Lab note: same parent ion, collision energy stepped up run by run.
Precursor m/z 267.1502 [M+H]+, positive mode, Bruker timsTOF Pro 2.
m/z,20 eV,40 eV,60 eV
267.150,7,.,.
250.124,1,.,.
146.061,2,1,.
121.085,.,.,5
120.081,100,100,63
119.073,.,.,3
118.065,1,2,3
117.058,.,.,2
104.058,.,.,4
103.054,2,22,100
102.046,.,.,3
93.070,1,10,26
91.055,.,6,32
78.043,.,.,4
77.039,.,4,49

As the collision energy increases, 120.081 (C8H10N+) gives way to 103.054 (C8H7+) as the dominant ion.
FRAGMENTS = 120.081 C8H10N+, 103.054 C8H7+, 93.070 C7H9+, 91.055 C7H7+, 77.039 C6H5+
FORMULA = C17H18N2O
SMILES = NC(Cc1ccccc1)C(=O)N1Cc2ccccc2C1
